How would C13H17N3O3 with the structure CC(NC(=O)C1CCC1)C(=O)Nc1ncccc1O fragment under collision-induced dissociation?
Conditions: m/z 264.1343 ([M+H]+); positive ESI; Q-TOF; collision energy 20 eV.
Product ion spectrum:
STRONG: 111.056 126.092
MEDIUM: 154.087 246.125 264.134
WEAK: 83.049 182.094
CCS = 160.8
